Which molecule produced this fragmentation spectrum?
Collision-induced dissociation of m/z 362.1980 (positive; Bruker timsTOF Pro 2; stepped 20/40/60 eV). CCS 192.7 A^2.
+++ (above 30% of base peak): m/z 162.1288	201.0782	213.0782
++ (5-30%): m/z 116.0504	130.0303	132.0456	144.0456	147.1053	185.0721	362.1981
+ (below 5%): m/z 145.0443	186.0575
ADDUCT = [M+H]+
PRECURSOR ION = C21H24N5O+
FRAGMENTS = 213.0782 C11H9N4O+; 201.0782 C10H9N4O+; 162.1288 C11H16N+; 147.1053 C10H13N+; 116.0504 C8H6N+
FORMULA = C21H23N5O
GROUPS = aniline nitrogen, benzene ring, pyrimidine
SMILES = C(Nc1ccc(CC)c(CC)c1)c1nnc2n(C)c(=O)c3ccccc3n12
